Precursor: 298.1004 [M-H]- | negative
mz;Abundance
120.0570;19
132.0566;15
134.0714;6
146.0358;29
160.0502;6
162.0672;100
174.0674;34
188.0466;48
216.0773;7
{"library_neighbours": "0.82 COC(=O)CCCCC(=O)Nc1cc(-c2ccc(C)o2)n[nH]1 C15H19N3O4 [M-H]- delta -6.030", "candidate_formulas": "C13H15F2N3O3 (-1.6 ppm), C11H17N5O3S (+8.2 ppm), C9H19F2N5S2 (+9.0 ppm); 32 CHNOPSFCl formulas within 10 ppm", "formula": "C13H15F2N3O3", "fragments": "188.0466 C9H6N3O2-, 174.0674 C9H8N3O-, 162.0672 C8H8N3O-", "smiles": "Cc1ccc(-c2cc(NC(=O)CCOCC(F)F)[nH]n2)o1", "instrument": "Bruker timsTOF Pro 2", "collision_energy": "40 eV", "ccs": "193.5"}
